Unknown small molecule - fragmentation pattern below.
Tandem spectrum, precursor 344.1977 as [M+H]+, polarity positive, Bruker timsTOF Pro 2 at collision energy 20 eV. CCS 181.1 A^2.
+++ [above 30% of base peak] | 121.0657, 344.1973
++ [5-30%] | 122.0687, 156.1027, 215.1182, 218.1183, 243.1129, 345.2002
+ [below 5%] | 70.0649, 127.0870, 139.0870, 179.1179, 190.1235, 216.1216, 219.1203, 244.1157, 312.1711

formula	C19H25N3O3
smiles	COc1c(C2CCCN2C(=O)C(OC)c2ccccc2)c(C)nn1C
name	2-methoxy-1-[2-(5-methoxy-1,3-dimethyl-1H-pyrazol-4-yl)pyrrolidin-1-yl]-2-phenylethan-1-one
